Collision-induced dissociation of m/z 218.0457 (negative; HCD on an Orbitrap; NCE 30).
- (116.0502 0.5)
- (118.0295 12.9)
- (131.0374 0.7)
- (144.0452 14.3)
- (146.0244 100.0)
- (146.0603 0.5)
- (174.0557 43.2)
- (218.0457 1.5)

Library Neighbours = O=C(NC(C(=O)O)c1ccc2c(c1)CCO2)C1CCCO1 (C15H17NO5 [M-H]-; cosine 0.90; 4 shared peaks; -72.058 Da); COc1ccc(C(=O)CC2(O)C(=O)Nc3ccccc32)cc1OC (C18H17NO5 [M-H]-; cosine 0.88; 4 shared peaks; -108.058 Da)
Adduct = [M-H]-
Neutral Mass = 219.0532
Formula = C11H9NO4
Smiles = O=C(O)c1cc2cc3c(cc2[nH]1)OCCO3
